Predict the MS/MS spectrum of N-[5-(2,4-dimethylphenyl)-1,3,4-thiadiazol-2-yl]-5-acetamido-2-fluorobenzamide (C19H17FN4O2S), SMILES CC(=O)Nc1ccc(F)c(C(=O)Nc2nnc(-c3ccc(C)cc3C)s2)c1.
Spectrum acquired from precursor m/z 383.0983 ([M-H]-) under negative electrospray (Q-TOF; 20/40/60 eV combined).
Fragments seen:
90.035|0.047[C6H4N-] 110.041|0.150[C6H5FN-] 132.045|0.368[C8H6NO-] 152.051|0.393[C8H7FNO-] 178.043|0.153 190.008|0.101 200.047|0.105 205.032|0.059 216.994|0.039 218.003|0.052 220.053|1.000 232.019|0.334 233.027|0.383 288.078|0.059 303.101|0.051 315.090|0.040 330.112|0.046 336.082|0.137[C18H14N3O2S-] 363.092|0.365[C19H15N4O2S-] 383.098|0.936[C19H16FN4O2S-]
